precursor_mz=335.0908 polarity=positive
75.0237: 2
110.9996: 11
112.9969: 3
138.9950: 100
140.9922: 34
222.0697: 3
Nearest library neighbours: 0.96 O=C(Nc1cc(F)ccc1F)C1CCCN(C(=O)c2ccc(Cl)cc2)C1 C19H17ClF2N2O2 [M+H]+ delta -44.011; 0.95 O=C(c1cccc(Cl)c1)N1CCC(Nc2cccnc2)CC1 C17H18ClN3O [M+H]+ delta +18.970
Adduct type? [M+H]+
Deduce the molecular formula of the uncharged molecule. C15H15ClN4O3
What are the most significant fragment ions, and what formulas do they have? 222.0697 C12H13ClNO+, 138.9950 C7H4ClO+, 110.9996 C6H4Cl+
Candidate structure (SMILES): O=C(O)c1cn(C2CCCN(C(=O)c3ccccc3Cl)C2)nn1
Any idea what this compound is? 1-[1-(2-chlorobenzoyl)piperidin-3-yl]-1H-1,2,3-triazole-4-carboxylic acid
Instrument: Bruker timsTOF Pro 2
Which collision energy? 40 eV
CCS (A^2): 171.1
